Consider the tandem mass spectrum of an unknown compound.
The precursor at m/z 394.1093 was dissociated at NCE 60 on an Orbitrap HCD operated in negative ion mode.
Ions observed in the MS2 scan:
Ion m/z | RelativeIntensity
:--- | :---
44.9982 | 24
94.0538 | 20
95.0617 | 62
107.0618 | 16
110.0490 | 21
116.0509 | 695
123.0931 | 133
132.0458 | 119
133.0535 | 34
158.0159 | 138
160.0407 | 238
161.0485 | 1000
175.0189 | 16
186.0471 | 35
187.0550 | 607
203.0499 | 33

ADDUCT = [M+HCOO]-
FORMULA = C16H19N3O4S
SMILES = CCn1nc(C)c(S(=O)(=O)N2CCc3cc(C(=O)O)ccc32)c1C
